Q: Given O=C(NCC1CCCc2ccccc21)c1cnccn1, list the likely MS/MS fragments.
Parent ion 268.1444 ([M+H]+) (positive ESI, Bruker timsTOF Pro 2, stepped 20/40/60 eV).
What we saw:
145.102 100 C11H13+
117.071 26 C9H9+
91.055 20 C7H7+
268.145 18 C16H18N3O+
115.055 15 C9H7+
130.078 10 C10H10+
105.071 10 C8H9+
143.086 8 C11H11+
